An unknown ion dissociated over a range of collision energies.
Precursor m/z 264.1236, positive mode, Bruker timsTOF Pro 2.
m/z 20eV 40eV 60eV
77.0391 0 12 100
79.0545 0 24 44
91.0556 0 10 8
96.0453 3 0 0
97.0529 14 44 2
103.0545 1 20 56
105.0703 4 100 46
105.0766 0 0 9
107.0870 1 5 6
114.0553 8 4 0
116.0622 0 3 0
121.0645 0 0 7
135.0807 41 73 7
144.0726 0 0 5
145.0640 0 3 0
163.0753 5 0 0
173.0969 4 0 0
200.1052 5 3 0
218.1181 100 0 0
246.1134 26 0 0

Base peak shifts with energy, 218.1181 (C13H16NO2+) first, then 77.0391 (C6H5+) at the top of the ramp.
{"adduct": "[M+H]+", "formula": "C14H17NO4", "smiles": "c1cc(C)c(OCC(=O)NC2(C(=O)O)CC2)cc1C"}
